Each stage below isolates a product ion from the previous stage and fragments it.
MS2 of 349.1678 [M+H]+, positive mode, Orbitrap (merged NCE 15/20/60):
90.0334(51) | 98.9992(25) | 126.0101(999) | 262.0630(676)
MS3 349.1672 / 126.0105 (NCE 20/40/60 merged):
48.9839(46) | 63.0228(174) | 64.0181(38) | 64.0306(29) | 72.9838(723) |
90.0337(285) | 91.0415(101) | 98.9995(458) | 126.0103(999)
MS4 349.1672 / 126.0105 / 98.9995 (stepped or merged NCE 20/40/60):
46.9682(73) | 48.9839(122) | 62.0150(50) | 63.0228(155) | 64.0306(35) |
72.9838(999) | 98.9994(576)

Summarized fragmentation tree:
C19H26ClN2O2+, minus C13H21NO2 gives C6H5ClN+, minus CHN gives C5H4Cl+
Which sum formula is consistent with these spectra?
C19H25ClN2O2
Which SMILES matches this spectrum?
c1(CNCCCCC)ccc(OCc2ccc(Cl)nc2)c(OC)c1
